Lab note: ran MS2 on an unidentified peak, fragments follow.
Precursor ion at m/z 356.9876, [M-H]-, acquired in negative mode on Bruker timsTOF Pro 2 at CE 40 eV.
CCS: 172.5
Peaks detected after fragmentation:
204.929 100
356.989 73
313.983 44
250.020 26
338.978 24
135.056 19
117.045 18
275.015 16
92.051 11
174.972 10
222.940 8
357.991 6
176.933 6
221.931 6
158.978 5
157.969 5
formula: C14H12Cl2N2O3S
groups: amide, aniline nitrogen, sulfonamide, benzene ring, aryl chloride
smiles: Cc1cc(Cl)c(Cl)cc1S(=O)(=O)Nc1ccccc1C(N)=O
